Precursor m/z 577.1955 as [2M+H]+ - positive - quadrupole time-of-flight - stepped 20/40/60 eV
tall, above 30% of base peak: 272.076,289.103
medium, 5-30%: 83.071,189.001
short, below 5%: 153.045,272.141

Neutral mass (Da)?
288.0944
Elemental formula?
C12H17FN2O3S
Top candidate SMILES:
COc1ccc(S(=O)(=O)N2CCCC(N)C2)cc1F
